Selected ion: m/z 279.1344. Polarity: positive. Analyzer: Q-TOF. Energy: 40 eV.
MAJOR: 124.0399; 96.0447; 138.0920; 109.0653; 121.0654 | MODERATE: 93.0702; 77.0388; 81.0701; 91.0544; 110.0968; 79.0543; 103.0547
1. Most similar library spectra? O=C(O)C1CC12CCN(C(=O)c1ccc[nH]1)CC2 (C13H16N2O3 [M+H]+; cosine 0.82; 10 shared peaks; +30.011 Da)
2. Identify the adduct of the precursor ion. [M+H]+
3. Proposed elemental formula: C14H18N2O4
4. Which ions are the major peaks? 138.0920 C8H12NO+; 124.0399 C6H6NO2+; 96.0447 C5H6NO+
5. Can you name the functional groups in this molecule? carboxylic acid; amide; piperidine
6. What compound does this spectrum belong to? 6-[2-(5-methyl-1,2-oxazol-3-yl)acetyl]-6-azaspiro[2.5]octane-1-carboxylic acid
7. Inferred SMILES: Cc1cc(CC(=O)N2CCC3(CC2)CC3C(=O)O)no1
